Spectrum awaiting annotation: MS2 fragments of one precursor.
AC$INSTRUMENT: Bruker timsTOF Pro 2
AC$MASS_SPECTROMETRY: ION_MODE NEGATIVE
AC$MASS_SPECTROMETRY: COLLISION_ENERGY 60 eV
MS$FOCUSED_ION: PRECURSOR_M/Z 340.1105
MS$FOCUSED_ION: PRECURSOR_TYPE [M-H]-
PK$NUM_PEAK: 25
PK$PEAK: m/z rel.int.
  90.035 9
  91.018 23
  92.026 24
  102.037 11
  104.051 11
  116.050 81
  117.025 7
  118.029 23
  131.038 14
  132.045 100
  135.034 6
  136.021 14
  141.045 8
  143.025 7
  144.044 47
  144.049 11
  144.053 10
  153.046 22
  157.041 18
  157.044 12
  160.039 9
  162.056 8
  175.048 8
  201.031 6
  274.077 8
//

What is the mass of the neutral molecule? 341.1176. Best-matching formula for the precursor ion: C18H15FN3O3-. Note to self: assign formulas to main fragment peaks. 153.046 C10H5N2-; 136.021 C7H3FNO-; 131.038 C8H5NO-; 116.050 C8H6N-; 104.051 C7H6N-; 90.035 C6H4N-. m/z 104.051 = C7H6N-. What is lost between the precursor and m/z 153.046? C8H10FNO3. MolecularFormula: C18H16FN3O3. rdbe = 12. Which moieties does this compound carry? amide; benzene ring; aryl fluoride. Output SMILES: CC(=O)Nc1cc(C(=O)N2c3ccccc3CC2C(N)=O)ccc1F.
